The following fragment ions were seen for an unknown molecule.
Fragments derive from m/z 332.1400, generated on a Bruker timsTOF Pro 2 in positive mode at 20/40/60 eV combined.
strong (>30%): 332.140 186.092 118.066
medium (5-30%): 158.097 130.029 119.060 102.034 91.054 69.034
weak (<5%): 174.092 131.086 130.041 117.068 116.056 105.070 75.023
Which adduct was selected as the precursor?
[M+H]+
Mass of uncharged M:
331.1321
What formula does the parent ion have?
C20H18N3O2+
Identify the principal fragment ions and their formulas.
186.092 C12H12NO+, 158.097 C11H12N+, 130.029 C8H4NO+, 119.060 C7H7N2+, 118.066 C8H8N+, 102.034 C7H4N+, 91.054 C7H7+
Which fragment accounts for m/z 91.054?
C7H7+
Loss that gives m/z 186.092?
C8H6N2O
Identify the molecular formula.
C20H17N3O2
Unsaturation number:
14
Moieties:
amide, nitrile, benzene ring
Which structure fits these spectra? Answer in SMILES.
Cc1ccc(-c2nc(CCNC(=O)c3cccc(C#N)c3)co2)cc1
